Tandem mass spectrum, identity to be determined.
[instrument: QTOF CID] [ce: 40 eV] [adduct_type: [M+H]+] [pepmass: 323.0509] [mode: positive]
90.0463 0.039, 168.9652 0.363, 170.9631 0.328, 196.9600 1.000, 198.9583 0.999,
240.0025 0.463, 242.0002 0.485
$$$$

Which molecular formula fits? C13H15BrN4O. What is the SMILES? c1(C)nncn1CCNC(=O)c1cccc(Br)c1C.
